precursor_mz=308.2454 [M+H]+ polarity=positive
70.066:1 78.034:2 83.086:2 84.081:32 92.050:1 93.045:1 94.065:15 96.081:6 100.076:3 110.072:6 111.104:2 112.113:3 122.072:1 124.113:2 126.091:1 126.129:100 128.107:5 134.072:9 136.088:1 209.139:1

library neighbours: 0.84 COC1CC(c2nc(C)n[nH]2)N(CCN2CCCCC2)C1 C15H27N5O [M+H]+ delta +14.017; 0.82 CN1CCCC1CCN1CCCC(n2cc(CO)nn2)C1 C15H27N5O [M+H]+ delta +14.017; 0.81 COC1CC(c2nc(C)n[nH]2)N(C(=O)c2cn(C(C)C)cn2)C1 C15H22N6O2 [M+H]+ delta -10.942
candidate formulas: C13H30FN5O2 (-0.7 ppm), C16H29N5O (+3.0 ppm), C15H33NO5 (+7.3 ppm), C13H33N5OS (-8.0 ppm); 6 CHNOPSFCl formulas within 10 ppm
formula: C16H29N5O
fragments: 126.129 C8H16N+, 94.065 C6H8N+, 84.081 C5H10N+
rdbe: 5
groups: methoxy, tertiary amine, piperidine, pyrrolidine
smiles: COC1CC(c2nc(C)n[nH]2)N(CCN2CCC(C)CC2)C1
instrument: Bruker timsTOF Pro 2
collision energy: 60 eV
